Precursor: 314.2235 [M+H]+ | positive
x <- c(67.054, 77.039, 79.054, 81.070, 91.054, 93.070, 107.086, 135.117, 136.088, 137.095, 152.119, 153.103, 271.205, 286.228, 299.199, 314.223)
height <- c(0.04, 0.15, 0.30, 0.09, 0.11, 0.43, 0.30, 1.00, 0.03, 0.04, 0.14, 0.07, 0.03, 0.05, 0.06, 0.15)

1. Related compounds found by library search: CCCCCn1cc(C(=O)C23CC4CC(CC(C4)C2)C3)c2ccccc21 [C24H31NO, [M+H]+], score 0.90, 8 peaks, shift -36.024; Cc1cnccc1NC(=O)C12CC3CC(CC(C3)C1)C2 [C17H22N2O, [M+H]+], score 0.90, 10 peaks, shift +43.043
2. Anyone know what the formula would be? C19H27N3O
3. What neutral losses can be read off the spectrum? CH3 (a methyl radical) to 299.199; CO (carbon monoxide) to 286.228
4. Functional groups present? amide, pyrimidine
5. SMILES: C1C2CC3CC(C2)CC1(C(=O)Nc1cnc(C(C)(C)C)nc1)C3
6. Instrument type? Bruker timsTOF Pro 2
7. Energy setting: 60 eV
8. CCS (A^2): 188.5
